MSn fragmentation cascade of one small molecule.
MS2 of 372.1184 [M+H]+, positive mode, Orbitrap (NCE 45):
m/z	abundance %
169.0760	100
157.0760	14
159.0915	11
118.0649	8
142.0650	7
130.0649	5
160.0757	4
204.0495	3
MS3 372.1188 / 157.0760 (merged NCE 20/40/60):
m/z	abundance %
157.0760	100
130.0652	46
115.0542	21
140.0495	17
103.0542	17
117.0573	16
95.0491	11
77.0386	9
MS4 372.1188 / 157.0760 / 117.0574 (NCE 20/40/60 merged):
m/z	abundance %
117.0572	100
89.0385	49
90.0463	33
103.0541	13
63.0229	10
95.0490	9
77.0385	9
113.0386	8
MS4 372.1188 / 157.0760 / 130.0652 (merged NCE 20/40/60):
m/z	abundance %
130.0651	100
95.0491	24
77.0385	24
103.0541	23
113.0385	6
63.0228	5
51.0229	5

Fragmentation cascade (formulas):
C17H13F3N7+, minus C7H4F3N5 gives C10H9N2+, minus C2H2N gives C8H7N+
C17H13F3N7+, minus C7H4F3N5 gives C10H9N2+, minus CHN gives C9H8N+
- Composition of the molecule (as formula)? C17H12F3N7
- Structural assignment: FC(F)(F)c1nc(N2Cc3cnn(-c4ccccc4)c3C2)c2[nH]cnc2n1
